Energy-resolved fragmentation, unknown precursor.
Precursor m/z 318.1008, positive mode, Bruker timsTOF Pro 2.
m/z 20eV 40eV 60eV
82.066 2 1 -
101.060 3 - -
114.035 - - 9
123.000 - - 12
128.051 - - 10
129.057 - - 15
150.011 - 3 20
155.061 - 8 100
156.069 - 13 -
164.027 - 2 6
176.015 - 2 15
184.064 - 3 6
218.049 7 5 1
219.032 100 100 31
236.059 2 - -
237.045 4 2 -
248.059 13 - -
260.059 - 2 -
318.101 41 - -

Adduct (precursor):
[M+H]+
Formula:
C16H16ClN3O2
Proposed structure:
Cc1cc(C(=O)N2CCC23COC3)nn1-c1ccc(Cl)cc1
